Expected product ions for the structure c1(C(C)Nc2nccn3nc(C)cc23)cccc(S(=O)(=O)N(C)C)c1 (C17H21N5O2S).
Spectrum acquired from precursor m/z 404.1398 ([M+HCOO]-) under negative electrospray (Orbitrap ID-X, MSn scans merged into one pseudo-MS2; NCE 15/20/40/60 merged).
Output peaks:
{peak 44.998 14, peak 63.962 11, peak 64.970 13, peak 106.041 30, peak 108.012 28, peak 132.057 4, peak 141.002 3, peak 147.067 11, peak 173.083 7, peak 235.099 5, peak 250.122 5, peak 253.109 4, peak 299.061 36, peak 343.111 3, peak 358.134 100}
